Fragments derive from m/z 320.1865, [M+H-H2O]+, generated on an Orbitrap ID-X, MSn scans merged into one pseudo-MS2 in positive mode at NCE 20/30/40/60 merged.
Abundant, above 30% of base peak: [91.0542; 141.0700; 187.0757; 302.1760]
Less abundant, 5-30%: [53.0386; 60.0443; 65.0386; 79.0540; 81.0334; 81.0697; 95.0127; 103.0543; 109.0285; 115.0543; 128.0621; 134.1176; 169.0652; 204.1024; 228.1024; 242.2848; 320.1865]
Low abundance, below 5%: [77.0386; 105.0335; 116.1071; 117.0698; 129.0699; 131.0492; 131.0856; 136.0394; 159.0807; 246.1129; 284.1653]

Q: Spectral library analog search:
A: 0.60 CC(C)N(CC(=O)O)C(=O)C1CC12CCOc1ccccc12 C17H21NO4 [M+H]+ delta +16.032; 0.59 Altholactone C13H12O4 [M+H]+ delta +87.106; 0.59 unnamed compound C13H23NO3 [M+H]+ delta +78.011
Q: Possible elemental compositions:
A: C11H27N7O3S (+0.5 ppm), C15H28FNO6 (-0.8 ppm), C19H23N5O (-1.4 ppm), C18H27NO5 (+2.6 ppm), C16H24FN5O2 (-4.8 ppm); 11 CHNOPSFCl formulas within 5 ppm
Q: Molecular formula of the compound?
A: C18H27NO5
Q: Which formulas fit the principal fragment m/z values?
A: 302.1760 C18H24NO3+, 187.0757 C12H11O2+, 141.0700 C11H9+, 115.0543 C9H7+, 91.0542 C7H7+, 81.0697 C6H9+, 65.0386 C5H5+, 60.0443 C2H6NO+
Q: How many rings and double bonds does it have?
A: 6
Q: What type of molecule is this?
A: Benzenoids > Benzene and substituted derivatives
Q: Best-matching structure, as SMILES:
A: CC(C)(O)CC(CO)NC(=O)CC(O)CC(=O)Cc1ccccc1
